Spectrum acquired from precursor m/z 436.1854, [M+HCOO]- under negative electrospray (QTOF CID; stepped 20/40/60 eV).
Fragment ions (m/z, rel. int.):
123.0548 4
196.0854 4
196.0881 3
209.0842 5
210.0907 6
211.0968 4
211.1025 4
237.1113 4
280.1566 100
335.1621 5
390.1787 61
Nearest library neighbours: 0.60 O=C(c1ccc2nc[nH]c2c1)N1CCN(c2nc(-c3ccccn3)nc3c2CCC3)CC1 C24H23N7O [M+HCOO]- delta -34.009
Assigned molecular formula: C19H21N9O
Major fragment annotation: 390.1787 C19H20N9O-, 280.1566 C16H18N5-, 209.0842 C12H9N4-
Q: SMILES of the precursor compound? O=C(Cn1cnnn1)N1CCN(c2nc(-c3cccnc3)nc3c2CCC3)CC1
